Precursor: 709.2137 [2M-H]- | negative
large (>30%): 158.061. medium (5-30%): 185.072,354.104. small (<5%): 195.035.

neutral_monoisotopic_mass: 355.1103. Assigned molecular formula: C17H17N5O2S. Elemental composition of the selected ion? C34H33N10O4S2-. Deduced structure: Cc1ccc(-n2ccc(=O)c(C(=O)Nc3nnc(C(C)C)s3)n2)cc1. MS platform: Bruker timsTOF Pro 2. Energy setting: 60 eV. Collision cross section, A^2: 269.2.
